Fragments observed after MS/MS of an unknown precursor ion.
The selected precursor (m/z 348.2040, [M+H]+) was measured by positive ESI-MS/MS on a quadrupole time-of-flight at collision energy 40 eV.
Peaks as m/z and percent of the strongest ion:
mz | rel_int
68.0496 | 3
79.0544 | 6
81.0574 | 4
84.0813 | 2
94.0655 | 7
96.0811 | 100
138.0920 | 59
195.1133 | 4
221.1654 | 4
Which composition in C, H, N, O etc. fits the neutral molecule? C17H25N5O3
Annotated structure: C(=O)(OC)c1cn(C2CCN(Cc3ncc(C(C)(C)C)o3)CC2)nn1
